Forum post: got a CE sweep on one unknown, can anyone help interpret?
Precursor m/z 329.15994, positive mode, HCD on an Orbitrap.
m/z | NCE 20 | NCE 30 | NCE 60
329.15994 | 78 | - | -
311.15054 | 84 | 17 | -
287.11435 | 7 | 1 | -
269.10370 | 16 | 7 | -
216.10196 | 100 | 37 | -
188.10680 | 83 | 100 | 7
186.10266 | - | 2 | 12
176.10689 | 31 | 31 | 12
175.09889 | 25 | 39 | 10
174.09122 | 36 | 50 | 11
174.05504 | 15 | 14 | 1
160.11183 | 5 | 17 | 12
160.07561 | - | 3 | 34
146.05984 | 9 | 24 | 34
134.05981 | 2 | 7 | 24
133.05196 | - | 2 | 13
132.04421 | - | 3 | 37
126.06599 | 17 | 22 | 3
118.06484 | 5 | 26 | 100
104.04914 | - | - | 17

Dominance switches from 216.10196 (C13H14NO2+) to 118.06484 (C8H8N+) across the collision energy range.
Identify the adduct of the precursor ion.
[M+H]+
Which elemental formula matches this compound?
C17H20N4O3
In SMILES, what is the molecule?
Cc1noc(CNC(=O)COc2cccc3c2ccn3C(C)C)n1
